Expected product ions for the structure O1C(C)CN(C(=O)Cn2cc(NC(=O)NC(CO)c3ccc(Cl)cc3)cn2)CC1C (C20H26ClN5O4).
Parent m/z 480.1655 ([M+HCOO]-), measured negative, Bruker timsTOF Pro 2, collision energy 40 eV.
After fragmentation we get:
92.025, 86 | 107.013, 49 | 111.000, 197 | 120.020, 126 | 122.036, 296 | 138.012, 376 | 140.046, 26 | 148.015, 372 | 152.027, 526 | 156.102, 36 | 166.006, 516 | 166.026, 843 | 196.018, 131 | 237.135, 213 | 263.116, 999 | 404.151, 139
Ion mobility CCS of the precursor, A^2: 213.1
